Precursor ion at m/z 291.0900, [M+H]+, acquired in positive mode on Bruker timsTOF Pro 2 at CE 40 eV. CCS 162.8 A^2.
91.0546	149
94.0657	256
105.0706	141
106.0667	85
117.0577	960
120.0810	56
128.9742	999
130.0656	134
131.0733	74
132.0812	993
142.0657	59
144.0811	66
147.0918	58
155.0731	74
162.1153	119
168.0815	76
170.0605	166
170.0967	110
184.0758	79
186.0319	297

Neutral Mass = 290.0822
Formula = C15H15ClN2O2
Fragments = 186.0319 C8H9ClNO2+; 132.0812 C9H10N+; 128.9742 C5H2ClO2+; 117.0577 C8H7N+; 94.0657 C6H8N+
Rdbe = 9
Name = 1-(5-chlorofuran-2-carbonyl)-4-methyl-2,3,4,5-tetrahydro-1H-1,4-benzodiazepine
Smiles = CN1CCN(C(=O)c2ccc(Cl)o2)c2ccccc2C1
